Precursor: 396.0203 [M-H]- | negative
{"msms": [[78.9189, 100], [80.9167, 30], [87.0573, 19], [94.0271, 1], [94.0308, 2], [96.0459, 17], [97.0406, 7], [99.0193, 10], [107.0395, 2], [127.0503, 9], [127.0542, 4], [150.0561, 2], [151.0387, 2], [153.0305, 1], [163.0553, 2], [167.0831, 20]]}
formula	C15H16BrN3O5
fragments	167.0831 C8H11N2O2-, 127.0503 C5H7N2O2-, 99.0193 C3H3N2O2-, 97.0406 C4H5N2O-, 96.0459 C5H6NO-, 87.0573 C3H7N2O-, 78.9189 Br-
diagnostic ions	78.9189 = bromide
smiles	CC(NC(=O)CNC(=O)c1ccc(Br)o1)C(=O)NCc1ccco1
instrument	Bruker timsTOF Pro 2
collision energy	60 eV
ccs	181.9
